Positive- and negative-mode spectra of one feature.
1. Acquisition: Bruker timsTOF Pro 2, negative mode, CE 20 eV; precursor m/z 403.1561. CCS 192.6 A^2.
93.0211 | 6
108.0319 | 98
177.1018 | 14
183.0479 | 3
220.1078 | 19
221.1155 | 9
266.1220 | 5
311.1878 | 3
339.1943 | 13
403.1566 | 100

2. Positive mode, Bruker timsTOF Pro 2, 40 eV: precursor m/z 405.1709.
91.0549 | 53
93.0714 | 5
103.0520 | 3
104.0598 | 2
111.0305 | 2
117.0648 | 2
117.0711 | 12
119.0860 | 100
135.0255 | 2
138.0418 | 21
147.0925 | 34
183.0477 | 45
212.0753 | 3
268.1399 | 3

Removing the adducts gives 404.1634 from 403.1561 as [M-H]-; 404.1636 from 405.1709 as [M+H]+.
Formula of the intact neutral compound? C18H24N6O3S. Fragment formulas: from the [M+H]+ precursor, 183.0477 C9H11O2S+; 138.0418 C4H4N5O+; 119.0860 C9H11+; 117.0711 C9H9+; 91.0549 C7H7+. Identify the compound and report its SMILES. c1cc(C(C)C)ccc1S(=O)(=O)NC(CC(C)C)c1nc(-c2nnc[nH]2)no1.
